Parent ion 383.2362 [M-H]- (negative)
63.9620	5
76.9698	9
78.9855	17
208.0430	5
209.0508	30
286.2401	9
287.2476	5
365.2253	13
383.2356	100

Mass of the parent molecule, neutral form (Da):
384.2447
Formula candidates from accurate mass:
C23H32F4 (-1.4 ppm), C20H39ClF2S (+1.5 ppm), C20H36N2O3S (-3.1 ppm); 24 CHNOPSFCl formulas within 5 ppm
Elemental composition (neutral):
C20H36N2O3S
Fragment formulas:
365.2253 C20H33N2O2S-; 209.0508 C10H11NO2S-; 78.9855 CH3O2S-
What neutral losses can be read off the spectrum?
H2O (water) to 365.2253
Molecule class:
Phenylbutylamines
Which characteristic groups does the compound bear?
alcohol; tertiary amine; aniline nitrogen; sulfonamide; benzene ring
Compound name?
Ibutilide
Write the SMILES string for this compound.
CCCCCCCN(CC)CCCC(O)c1ccc(NS(C)(=O)=O)cc1
Instrument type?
Orbitrap ID-X
Which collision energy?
NCE 20/45/60 merged
